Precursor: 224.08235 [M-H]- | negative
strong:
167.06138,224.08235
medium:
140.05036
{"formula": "C13H11N3O", "fragments": "167.06138 C11H7N2-", "smiles": "c12cc(C(=O)NC)ncc1[nH]c1ccccc12", "instrument": "Orbitrap ID-X", "collision_energy": "NCE 20/45/60 merged"}
